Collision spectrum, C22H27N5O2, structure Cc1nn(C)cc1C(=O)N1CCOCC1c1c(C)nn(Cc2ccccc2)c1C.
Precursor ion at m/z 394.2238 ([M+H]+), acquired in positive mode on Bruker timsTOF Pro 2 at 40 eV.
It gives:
strong (>30%): 91.055 [C7H7+] 123.056 [C6H7N2O+]
medium (5-30%): 166.098 [C8H12N3O+] 208.109 [C10H14N3O2+] 229.134 [C14H17N2O+]
weak (<5%): 187.124 [C12H15N2+] 139.087 [C7H11N2O+] 394.224 [C22H28N5O2+]
